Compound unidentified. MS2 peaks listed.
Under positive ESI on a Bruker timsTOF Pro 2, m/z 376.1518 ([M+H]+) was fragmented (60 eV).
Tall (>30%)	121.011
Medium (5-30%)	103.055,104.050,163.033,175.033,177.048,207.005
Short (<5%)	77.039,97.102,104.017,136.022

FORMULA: C19H25N3OS2
SMILES: CC(SCc1nnc(-c2ccccc2)s1)C(=O)NC1CCCCC1C
